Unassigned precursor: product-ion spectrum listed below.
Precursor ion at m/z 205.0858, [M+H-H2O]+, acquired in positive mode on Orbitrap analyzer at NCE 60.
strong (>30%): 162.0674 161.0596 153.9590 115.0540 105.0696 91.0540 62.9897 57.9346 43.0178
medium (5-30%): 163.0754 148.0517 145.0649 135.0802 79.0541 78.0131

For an [M+H-H2O]+ ion, the uncharged species has mass 205.0858 + 17.0033 = 222.0891 Da.
4 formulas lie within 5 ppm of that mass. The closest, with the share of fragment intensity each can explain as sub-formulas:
C10H16F2OS +0.4 ppm, 27%
C12H14O4 -0.5 ppm, 76%
C7H15ClN4O2 +3.3 ppm, 41%
C6H15N4O3P +4.1 ppm, 76%
Equal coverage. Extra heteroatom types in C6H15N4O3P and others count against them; C12H14O4 stands (-0.5 ppm, RDBE 6).
Main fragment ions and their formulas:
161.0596 C10H9O2+, loss of C2H4O
115.0540 C9H7+, loss of C3H6O3
105.0696 C8H9+, loss of C4H4O3
91.0540 C7H7+, loss of C5H6O3
43.0178 C2H3O+, loss of C10H10O2
Conclusion: (7R,8R)-7,8-dihydroxy-3,5,7-trimethyl-8H-isochromen-6-one, C12H14O4, CC1=CC2=C(C)C(=O)C(C)(O)C(O)C2=CO1.
Because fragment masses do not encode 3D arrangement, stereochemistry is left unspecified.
